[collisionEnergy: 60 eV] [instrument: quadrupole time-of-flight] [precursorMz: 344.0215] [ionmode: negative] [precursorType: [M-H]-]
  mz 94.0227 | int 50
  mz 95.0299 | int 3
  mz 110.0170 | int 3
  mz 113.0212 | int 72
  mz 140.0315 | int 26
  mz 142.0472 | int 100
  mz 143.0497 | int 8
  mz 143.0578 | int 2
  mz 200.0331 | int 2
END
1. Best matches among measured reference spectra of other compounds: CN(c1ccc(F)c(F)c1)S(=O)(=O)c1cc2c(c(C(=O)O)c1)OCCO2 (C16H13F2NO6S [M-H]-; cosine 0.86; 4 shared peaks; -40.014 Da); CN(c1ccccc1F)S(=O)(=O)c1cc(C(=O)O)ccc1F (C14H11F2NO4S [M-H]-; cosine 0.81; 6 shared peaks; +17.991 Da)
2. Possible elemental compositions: C14H10F3NO4S (+1.5 ppm), C12H7N7O4S (+2.2 ppm), C10H9F2N7OS2 (+2.8 ppm), C19H8ClN3O2 (-5.0 ppm), C10H12ClF3N3O3P (+8.9 ppm); 108 CHNOPSFCl formulas within 10 ppm
3. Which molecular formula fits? C14H10F3NO4S
4. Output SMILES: CN(c1ccc(F)c(F)c1)S(=O)(=O)c1cc(C(=O)O)ccc1F
5. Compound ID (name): 3-[(3,4-difluorophenyl)(methyl)sulfamoyl]-4-fluorobenzoic acid
